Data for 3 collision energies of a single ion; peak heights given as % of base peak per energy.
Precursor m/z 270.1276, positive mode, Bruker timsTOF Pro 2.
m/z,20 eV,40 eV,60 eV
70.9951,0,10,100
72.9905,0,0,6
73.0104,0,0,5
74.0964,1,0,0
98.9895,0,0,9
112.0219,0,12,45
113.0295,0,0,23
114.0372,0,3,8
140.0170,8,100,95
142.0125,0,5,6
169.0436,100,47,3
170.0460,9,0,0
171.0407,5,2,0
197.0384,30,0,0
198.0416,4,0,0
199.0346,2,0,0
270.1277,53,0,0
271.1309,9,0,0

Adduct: [M+H]+
Formula: C12H19N3O2S
Smiles: Cc1nc(C)c(C(=O)NCC(=O)NC(C)(C)C)s1
